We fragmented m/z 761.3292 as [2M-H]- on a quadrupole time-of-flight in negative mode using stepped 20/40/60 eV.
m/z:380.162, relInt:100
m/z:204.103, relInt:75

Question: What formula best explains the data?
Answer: C21H23N3O4
Question: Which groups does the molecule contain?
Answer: carboxylic acid; amide; urea; benzene ring; piperidine
Question: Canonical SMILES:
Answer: NC(=O)c1ccc(CNC(=O)N2CCC(c3ccccc3C(=O)O)CC2)cc1
Question: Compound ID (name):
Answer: 2-(1-{[(4-carbamoylphenyl)methyl]carbamoyl}piperidin-4-yl)benzoic acid
